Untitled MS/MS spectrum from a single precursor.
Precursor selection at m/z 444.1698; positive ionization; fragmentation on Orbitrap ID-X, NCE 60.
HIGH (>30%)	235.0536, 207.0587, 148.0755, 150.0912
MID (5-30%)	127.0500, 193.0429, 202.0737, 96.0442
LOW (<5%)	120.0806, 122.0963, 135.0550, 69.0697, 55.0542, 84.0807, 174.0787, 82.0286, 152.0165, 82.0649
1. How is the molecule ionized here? [M+H]+
2. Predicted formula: C21H25N5O4S
3. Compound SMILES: n1cc(OC)cnc1OC1CCN(C(=O)CC2CSc3nc4c(c(=O)n32)CCC4)CC1
